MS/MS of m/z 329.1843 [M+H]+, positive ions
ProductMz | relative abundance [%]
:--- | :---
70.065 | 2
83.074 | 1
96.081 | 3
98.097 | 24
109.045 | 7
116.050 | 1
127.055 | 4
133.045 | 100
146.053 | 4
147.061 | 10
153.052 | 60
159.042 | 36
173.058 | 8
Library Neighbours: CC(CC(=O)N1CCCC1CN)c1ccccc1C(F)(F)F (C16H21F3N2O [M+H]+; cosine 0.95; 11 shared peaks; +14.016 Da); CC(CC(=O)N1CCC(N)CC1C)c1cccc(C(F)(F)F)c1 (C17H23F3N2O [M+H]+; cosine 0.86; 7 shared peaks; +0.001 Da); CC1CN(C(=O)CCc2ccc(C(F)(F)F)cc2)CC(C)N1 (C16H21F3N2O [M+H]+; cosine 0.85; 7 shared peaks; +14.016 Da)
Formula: C17H23F3N2O
Smiles: CC(CC(=O)NC1CCN(C)CC1)c1ccccc1C(F)(F)F
Name: N-(1-methylpiperidin-4-yl)-3-[2-(trifluoromethyl)phenyl]butanamide
Instrument: Bruker timsTOF Pro 2
Collision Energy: 60 eV
Ccs: 169.1
